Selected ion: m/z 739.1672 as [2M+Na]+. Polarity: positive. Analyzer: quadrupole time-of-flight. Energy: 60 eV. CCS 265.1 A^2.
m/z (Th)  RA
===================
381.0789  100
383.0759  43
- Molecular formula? C19H16ClFN2O2
- Rings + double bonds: 12
